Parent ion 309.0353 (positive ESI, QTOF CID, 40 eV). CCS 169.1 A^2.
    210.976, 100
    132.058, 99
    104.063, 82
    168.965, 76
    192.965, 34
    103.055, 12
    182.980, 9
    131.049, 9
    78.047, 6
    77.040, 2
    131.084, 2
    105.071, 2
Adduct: [M+H]+
Formula: C12H13BrN4O
Name: 5-bromo-2-ethyl-N-[(1H-1,2,3-triazol-4-yl)methyl]benzamide
Smiles: CCc1ccc(Br)cc1C(=O)NCc1c[nH]nn1
